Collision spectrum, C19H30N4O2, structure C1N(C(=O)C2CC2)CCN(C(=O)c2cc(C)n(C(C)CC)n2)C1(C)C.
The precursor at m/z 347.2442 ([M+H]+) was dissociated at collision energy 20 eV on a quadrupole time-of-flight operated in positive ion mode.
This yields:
strong (>30%): 166.1238 208.1452 261.2084 279.2190 347.2447
medium (5-30%): 165.1031
weak (<5%): 165.1393 329.2347
Collision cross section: 180.7
